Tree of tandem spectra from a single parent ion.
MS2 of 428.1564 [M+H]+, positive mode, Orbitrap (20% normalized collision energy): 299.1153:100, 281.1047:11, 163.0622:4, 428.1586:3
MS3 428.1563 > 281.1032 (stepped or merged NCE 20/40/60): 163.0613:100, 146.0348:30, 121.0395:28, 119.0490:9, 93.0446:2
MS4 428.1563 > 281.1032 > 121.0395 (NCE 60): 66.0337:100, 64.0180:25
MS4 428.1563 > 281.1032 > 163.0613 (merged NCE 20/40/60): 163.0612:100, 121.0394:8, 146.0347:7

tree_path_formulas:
C20H22N5O6+ -(C5H9NO4)-> C15H13N4O2+ -(C8H6O)-> C7H7N4O+
Top-ranked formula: C20H21N5O6. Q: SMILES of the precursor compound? Nc1nc(=O)c2c(CCc3ccc(C(=O)NC(CCC(=O)O)C(=O)O)cc3)c[nH]c2[nH]1.
